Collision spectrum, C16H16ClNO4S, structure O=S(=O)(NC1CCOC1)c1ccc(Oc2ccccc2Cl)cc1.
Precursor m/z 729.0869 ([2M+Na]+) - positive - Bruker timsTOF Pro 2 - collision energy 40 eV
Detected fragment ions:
strong (above 30% of base peak): [155.0494; 376.0376 [C16H16ClNNaO4S+]]
medium (5-30%): [131.0493; 157.0530]
CCS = 265.9
